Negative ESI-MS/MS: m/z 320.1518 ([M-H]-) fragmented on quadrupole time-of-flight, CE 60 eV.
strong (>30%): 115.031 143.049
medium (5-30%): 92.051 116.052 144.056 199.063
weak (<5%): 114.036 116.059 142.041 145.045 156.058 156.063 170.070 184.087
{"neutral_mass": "321.1590", "precursor_ion": "C18H18N5O-", "fragments": "199.063 C10H7N4O-, 144.056 C8H6N3-, 116.052 C8H6N-, 92.051 C6H6N-", "formula": "C18H19N5O", "rdbe": "12", "groups": "amide, aniline nitrogen, benzene ring", "smiles": "CC(CNC(=O)c1cccc(-c2ncn[nH]2)c1)Nc1ccccc1"}
